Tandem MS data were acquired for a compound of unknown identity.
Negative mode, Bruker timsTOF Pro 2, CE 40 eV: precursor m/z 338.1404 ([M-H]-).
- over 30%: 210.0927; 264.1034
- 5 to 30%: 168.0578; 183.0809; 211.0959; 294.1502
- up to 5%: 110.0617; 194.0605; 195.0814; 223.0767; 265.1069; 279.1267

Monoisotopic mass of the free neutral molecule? 339.1471
Determine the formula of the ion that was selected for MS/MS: C20H20NO4-
Fragment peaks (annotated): 294.1502 C19H20NO2-, 264.1034 C17H14NO2-, 223.0767 C15H11O2-, 210.0927 C14H12NO-, 183.0809 C13H11O-, 168.0578 C12H8O-, 110.0617 C6H8NO-
What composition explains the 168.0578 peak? C12H8O-
What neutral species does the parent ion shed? CO2 (carbon dioxide) to 294.1502
Which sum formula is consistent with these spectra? C20H21NO4
Determine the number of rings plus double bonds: 11
Substructures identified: carboxylic acid; amide; methoxy; benzene ring
Write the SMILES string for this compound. COc1ccccc1-c1ccc(C(C)NC(=O)C2(C(=O)O)CC2)cc1
